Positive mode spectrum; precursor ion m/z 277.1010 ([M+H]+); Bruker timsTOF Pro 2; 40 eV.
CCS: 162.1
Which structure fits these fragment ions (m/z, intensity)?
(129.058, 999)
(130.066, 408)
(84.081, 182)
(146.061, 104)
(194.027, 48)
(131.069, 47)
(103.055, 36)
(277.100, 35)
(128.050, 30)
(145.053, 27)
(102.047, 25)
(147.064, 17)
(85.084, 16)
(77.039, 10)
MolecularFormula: C14H16N2O2S. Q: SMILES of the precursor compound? O=S(=O)(c1cccc2ncccc12)N1CCCCC1.
